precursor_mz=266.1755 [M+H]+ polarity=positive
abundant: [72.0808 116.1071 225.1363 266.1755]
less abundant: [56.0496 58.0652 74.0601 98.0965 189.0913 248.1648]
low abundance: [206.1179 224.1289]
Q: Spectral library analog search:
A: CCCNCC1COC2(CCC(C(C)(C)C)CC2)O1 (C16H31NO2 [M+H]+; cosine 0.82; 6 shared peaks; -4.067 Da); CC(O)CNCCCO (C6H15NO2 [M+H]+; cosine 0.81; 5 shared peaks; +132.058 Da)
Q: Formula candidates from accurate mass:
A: C8H23N7OS (-1.0 ppm), C15H23NO3 (+1.6 ppm), C13H25F2NS (+2.4 ppm), C12H24FNO4 (-2.7 ppm), C10H24ClN5O (+4.8 ppm)
Q: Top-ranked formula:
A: C15H23NO3
Q: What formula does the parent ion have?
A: C15H24NO3+
Q: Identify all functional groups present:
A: alcohol; secondary amine; benzene ring
Q: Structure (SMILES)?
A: C=CCOc1ccccc1OCC(O)CNC(C)C
Q: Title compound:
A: oxprenolol
Q: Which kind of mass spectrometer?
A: Orbitrap ID-X
Q: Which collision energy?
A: 20% (normalized)
